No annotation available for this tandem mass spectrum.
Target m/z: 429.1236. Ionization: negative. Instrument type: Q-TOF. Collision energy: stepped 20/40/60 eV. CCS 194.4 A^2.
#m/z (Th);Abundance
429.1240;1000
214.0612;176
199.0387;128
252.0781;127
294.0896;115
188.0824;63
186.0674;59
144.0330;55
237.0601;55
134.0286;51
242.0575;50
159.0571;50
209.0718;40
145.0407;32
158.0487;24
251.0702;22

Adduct [M-H]- -> M = 429.1236 + 1.0073 = 430.1309 Da
Taking C20H22N4O5S from the 238 candidates at 10 ppm (-0.5 ppm error, RDBE 12).
How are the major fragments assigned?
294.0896 C16H12N3O3-, loss of C4H9NO2S
252.0781 C14H10N3O2-, loss of C6H11NO3S
214.0612 C11H8N3O2-, loss of C9H13NO3S
188.0824 C10H10N3O-, loss of C10H11NO4S
186.0674 C10H8N3O-, loss of C10H13NO4S
Substructures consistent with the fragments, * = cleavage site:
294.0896 *c1cc(C(=O)N(C)Cc2nc3ccccc3c(=O)[nH]2)oc1C
214.0612 *C(=O)N(C)Cc1nc2ccccc2c(=O)[nH]1
188.0824 *N(C)Cc1nc2ccccc2c(=O)[nH]1
186.0674 *N(C)Cc1nc2ccccc2c(=O)[nH]1
Verdict: Cc1oc(C(=O)N(C)Cc2nc3ccccc3c(=O)[nH]2)cc1S(=O)(=O)N1CCCC1 (formula C20H22N4O5S).
